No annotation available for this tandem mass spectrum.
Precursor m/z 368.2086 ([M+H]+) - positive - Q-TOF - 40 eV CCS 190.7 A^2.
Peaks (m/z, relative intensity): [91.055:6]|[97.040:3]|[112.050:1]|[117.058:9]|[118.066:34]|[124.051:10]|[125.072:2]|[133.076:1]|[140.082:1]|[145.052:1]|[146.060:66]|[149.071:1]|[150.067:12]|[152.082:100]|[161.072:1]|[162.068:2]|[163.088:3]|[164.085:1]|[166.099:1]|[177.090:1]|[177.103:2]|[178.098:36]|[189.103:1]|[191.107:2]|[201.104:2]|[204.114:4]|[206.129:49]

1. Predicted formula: C20H25N5O2
2. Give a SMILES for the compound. CCn1ccnc(N2CCC(NC(=O)c3cccnc3C3CC3)CC2)c1=O
